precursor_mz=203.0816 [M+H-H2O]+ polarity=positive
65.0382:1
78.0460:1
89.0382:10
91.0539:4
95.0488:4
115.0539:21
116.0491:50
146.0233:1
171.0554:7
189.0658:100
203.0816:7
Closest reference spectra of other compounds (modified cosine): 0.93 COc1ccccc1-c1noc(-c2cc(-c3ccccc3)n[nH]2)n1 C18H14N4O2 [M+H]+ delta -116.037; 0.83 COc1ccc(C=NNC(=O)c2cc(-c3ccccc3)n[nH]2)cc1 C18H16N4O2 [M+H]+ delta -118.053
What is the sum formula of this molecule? C11H12N2O3
Note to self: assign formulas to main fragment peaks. 189.0658 C10H9N2O2+, 171.0554 C10H7N2O+, 95.0488 C6H7O+, 89.0382 C7H5+
Best-matching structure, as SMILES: O=C(Nc1cccc(C(=O)O)c1)NC1CC1
Which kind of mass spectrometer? Orbitrap ID-X
CE: NCE 15/20/60 merged
